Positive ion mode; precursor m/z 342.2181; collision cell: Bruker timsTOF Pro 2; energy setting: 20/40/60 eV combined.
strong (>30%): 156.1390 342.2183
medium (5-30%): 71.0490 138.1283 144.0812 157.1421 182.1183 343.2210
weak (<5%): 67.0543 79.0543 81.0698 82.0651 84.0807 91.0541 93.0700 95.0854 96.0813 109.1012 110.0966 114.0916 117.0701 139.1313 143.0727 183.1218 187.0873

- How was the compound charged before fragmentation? [M+H]+
- So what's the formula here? C20H27N3O2
- SMILES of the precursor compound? O=C(NCCc1cccc2[nH]ccc12)N1CCC(C2CCCO2)CC1
